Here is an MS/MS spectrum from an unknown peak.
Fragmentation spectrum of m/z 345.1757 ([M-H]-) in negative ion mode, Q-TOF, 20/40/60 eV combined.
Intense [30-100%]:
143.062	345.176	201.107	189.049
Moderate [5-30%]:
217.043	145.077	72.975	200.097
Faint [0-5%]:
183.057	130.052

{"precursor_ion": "C18H25N4OS-", "formula": "C18H26N4OS", "rdbe": "8", "smiles": "c12ccccc1nc(C(C)SCC(=O)N1CCCN(CC)CC1)[nH]2"}
